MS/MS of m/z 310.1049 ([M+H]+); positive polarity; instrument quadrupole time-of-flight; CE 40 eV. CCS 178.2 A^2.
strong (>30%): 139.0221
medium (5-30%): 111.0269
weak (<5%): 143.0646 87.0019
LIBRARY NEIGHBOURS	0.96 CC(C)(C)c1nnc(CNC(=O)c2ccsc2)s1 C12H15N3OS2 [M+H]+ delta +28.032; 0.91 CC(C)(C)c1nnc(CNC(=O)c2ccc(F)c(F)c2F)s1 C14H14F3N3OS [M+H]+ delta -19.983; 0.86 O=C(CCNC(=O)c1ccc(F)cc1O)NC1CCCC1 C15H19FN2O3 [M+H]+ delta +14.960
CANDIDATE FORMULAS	C10H16FN3O7 (+1.3 ppm), C14H19N3OS2 (+2.2 ppm), C9H14F3N7S (-2.3 ppm), C12H10F3N7 (+8.6 ppm), C8H15F4N3O5 (+9.2 ppm); 49 CHNOPSFCl formulas within 10 ppm
FORMULA	C14H19N3OS2
FRAGMENTS	139.0221 C7H7OS+; 111.0269 C6H7S+
SMILES	Cc1scc(C(=O)NCc2nnc(C(C)(C)C)s2)c1C
NAME	N-[(5-tert-butyl-1,3,4-thiadiazol-2-yl)methyl]-4,5-dimethylthiophene-3-carboxamide
